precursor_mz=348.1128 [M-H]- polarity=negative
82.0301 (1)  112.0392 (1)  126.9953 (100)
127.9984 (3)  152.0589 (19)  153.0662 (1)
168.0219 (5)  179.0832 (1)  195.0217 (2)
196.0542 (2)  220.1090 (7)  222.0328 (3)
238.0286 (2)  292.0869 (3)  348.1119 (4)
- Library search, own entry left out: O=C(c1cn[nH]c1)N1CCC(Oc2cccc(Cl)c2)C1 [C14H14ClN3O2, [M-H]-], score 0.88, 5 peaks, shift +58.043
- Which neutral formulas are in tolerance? C17H20ClN3O3 (+2.2 ppm), C11H21F2NO9 (+4.7 ppm), C9H25Cl2N7OS (-5.0 ppm); 81 CHNOPSFCl formulas within 10 ppm
- Neutral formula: C17H20ClN3O3
- Determine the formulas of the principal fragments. 220.1090 C11H14N3O2-, 168.0219 C8H7ClNO-, 126.9953 C6H4ClO-
- From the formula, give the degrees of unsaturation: 9
- What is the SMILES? CCc1onc(C)c1NC(=O)N1CCC(Oc2ccccc2Cl)C1
- Instrument: Bruker timsTOF Pro 2
- CE: 20 eV
- CCS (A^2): 187.7
